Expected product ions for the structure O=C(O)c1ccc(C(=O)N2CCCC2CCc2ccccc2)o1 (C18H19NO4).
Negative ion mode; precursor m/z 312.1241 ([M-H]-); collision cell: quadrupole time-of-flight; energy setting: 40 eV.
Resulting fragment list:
TALL (above 30% of base peak): 95.013,97.029,109.016,110.024,123.033,136.041,155.086,200.109,224.144,268.134
MEDIUM (5-30%): 92.051,194.097
CCS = 178.2
